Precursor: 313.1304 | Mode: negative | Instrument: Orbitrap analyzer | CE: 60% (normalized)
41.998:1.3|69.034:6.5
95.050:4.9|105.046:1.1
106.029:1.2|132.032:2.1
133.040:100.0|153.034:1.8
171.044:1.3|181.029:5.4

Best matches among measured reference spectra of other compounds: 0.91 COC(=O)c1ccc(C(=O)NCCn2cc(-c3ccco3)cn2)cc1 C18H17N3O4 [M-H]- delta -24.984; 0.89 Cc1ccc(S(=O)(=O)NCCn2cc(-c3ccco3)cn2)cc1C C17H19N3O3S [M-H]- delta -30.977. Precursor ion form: [M-H]-. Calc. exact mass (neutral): 314.1379. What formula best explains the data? C16H18N4O3. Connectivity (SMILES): Cc1noc(C)c1CC(=O)NCCn1cc(-c2ccoc2)cn1.
